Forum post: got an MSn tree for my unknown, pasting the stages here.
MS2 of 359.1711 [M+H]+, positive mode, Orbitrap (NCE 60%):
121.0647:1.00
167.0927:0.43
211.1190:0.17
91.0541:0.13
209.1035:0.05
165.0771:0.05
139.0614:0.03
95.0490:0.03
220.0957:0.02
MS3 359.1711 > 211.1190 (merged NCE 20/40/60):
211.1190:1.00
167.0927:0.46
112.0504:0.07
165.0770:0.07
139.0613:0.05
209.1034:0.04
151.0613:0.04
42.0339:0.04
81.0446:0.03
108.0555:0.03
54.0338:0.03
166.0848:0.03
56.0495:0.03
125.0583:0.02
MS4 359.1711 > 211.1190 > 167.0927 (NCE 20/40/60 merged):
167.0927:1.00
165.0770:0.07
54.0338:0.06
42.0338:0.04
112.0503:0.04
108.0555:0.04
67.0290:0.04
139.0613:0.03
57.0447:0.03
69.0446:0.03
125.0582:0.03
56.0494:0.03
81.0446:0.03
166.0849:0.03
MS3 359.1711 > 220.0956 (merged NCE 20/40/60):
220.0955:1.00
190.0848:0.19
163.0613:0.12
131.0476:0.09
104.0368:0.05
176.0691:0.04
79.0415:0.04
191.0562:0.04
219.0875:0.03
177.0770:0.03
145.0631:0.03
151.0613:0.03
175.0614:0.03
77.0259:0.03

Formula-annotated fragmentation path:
C18H23N4O4+ -(C9H8O2)-> C9H15N4O2+ -(C2H4O)-> C7H11N4O+
C18H23N4O4+ -(C8H11O2)-> C10H12N4O2+
- Give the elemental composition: C18H22N4O4
- Putative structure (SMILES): COc1cccc(CC(=O)Nc2cnn(C)c(=O)c2N2CCOCC2)c1
